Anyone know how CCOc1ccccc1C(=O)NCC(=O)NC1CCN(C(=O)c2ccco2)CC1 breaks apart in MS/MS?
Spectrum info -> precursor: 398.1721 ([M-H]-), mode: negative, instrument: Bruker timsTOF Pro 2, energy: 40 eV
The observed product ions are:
strong | 150.0559 [C8H8NO2-] 250.1203 [C12H16N3O3-] 276.0990 [C13H14N3O4-] 313.1205 [C17H17N2O4-] 370.1420 [C19H20N3O5-]
medium | 93.0342 [C6H5O-] 102.0347 [C7H4N-] 132.0460 [C8H6NO-]
